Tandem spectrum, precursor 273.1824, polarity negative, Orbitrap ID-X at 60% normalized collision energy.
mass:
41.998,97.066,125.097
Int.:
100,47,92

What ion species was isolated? [M-H]-
Neutral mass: 274.1893
Which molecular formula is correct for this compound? C13H26N2O4
Can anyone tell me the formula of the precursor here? C13H25N2O4-
Formula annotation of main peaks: 125.097 C8H13O-; 97.066 C6H9O-; 41.998 CNO-
Ring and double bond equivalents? 2
What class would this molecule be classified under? Organic nitrogen compounds > Organonitrogen compounds > Amines
Key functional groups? amide; alcohol; long alkyl chain
Compound: Adelmidrol
Structure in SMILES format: C(CCCCC(=O)NCCO)CCC(=O)NCCO
